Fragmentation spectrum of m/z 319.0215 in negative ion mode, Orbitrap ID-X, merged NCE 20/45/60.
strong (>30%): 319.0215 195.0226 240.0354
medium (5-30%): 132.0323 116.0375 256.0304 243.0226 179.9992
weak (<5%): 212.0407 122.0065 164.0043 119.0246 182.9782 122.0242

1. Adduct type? [M-H]-
2. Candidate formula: C14H12N2O3S2
3. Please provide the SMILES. CS(=O)(=O)c1ccc(Nc2nc(-c3ccoc3)cs2)cc1
